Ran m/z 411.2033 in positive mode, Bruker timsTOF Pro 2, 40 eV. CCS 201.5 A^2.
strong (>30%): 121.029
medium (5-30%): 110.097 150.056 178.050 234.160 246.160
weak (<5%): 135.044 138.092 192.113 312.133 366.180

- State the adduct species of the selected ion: [M+H]+
- Composition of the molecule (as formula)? C22H26N4O4
- Structure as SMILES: NC(=O)COc1ccccc1C(=O)N1CC2CCCC2(c2nc(CC3CC3)no2)C1
